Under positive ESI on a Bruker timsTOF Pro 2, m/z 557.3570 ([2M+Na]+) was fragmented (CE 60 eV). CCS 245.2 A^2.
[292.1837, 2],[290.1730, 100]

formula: C15H25NO3
groups: amide; alcohol; morpholine
smiles: O=C(CC1(O)CCCCC1)N1CCOC2CCCC21
